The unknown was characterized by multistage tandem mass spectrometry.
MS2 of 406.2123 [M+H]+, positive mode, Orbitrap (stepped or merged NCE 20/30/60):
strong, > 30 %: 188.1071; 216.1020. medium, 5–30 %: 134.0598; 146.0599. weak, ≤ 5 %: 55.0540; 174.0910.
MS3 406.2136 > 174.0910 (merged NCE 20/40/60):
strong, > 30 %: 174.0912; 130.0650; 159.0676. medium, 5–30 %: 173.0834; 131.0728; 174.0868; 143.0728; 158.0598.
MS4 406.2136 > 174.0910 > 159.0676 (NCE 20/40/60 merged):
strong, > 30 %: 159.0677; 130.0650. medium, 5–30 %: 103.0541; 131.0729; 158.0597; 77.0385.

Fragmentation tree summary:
C24H28N3O3+ -(C13H16N2O2)-> C11H12NO+ -(CH3)-> C10H9NO+
{"formula": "C24H27N3O3", "smiles": "COc1ccc2[nH]cc(CCNC(=O)C(C(C)C)N3Cc4ccccc4C3=O)c2c1", "name": "EiM08-27874"}
